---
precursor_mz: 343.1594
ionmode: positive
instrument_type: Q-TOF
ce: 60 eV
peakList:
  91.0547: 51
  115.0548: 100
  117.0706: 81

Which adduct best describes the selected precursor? [M+H]+
Which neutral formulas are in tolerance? C13H26O10 (-1.4 ppm), C18H22N4OS (+2.0 ppm), C13H22F4N4S (+5.8 ppm), C11H19FN10S (+6.5 ppm), C10H20F6N4O2 (+9.0 ppm); 54 CHNOPSFCl formulas within 10 ppm
Which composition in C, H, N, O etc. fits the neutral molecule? C18H22N4OS
Please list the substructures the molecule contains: amide; benzene ring
Structure, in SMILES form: C1CN(c2nc(C)ns2)CCCN1C(=O)C1(c2ccccc2)CC1
